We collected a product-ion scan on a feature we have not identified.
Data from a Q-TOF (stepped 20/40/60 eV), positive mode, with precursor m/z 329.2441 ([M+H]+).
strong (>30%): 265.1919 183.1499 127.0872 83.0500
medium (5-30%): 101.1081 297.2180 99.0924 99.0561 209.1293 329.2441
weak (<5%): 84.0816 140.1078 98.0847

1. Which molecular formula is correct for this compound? C17H32N2O4
2. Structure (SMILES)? COC(C)(C)CC(=O)N1CCCN(C(=O)CC(C)(C)OC)CC1
3. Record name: 3-methoxy-1-[4-(3-methoxy-3-methylbutanoyl)-1,4-diazepan-1-yl]-3-methylbutan-1-one
